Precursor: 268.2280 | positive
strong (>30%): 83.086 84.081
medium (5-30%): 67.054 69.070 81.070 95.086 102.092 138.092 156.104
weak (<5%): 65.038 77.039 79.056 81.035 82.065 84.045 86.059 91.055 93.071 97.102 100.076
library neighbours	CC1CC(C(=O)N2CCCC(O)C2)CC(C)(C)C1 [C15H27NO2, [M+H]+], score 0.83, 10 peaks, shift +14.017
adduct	[M+H]+
formula	C16H29NO2
precursor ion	C16H30NO2+
diagnostic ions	84.081 = tetrahydropyridinium (piperidine type)
smiles	CCC(CC1CCCCC1)C(=O)N1CCC(O)CC1
name	2-(cyclohexylmethyl)-1-(4-hydroxypiperidin-1-yl)butan-1-one
instrument	Bruker timsTOF Pro 2
collision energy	60 eV
ccs	166.8
